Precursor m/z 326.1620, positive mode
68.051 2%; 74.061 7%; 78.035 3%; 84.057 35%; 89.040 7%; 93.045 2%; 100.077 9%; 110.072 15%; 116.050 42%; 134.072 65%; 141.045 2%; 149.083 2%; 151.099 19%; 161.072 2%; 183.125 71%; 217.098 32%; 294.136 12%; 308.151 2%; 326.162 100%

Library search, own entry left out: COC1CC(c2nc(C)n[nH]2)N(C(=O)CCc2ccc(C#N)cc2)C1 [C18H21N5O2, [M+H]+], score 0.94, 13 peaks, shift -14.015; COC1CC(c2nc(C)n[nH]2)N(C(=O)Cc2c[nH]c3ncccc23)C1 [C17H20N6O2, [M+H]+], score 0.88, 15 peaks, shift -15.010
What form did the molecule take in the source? [M+H]+
Candidate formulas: C17H19N5O2 (+2.6 ppm), C13H24FNO7 (+3.2 ppm), C11H24ClN5O4 (+9.4 ppm); 31 CHNOPSFCl formulas within 10 ppm
State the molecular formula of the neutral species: C17H19N5O2
Structure, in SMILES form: COC1CC(c2nc(C)n[nH]2)N(C(=O)Cc2ccc(C#N)cc2)C1
Instrument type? Bruker timsTOF Pro 2
CE: stepped 20/40/60 eV
CCS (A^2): 182.4
